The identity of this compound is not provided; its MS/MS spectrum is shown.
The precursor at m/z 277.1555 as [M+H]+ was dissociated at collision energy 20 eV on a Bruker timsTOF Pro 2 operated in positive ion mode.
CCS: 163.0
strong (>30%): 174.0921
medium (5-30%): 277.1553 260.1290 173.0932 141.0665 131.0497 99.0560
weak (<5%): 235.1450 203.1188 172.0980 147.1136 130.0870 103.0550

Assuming [M+H]+, subtracting the adduct gives 277.1555 - 1.0073 = 276.1482 Da for the neutral.
14 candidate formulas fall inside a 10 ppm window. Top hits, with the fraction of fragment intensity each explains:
C15H20N2O3 +3.0 ppm, 100%
C9H21N6O2P +6.7 ppm, 87%
C8H17FN8O2 +8.6 ppm, 83%
C15H20N2O3 explains the most fragment signal, so it is taken as the formula (+3.0 ppm, 7 rings plus double bonds).
Fragment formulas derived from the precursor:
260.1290 C15H18NO3+, loss of ammonia (H3N)
203.1188 C12H15N2O+, loss of C3H6O2 (methyl acetate or propionic acid)
174.0921 C11H12NO+, loss of C4H9NO2
173.0932 C7H13N2O3+, loss of C8H8
172.0980 C8H14NO3+, loss of C7H7N
141.0665 C6H9N2O2+, loss of C9H12O
131.0497 C9H7O+, loss of C6H14N2O2
130.0870 C6H12NO2+, loss of C9H9NO
99.0560 C4H7N2O+, loss of C11H14O2
Cleaved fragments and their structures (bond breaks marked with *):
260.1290 *CCN(CCC(=O)OC)C(CC(*)=O)c1ccccc1
203.1188 *CN1CCNC(=O)CC1c1ccccc1
174.0921 *CCNC(=O)CC(*)c1ccccc1
173.0932 *C(=O)NCCN(*)CCC(=O)OC
This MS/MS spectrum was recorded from COC(=O)CCN1CCNC(=O)CC1c1ccccc1, which has the formula C15H20N2O3.
Alternative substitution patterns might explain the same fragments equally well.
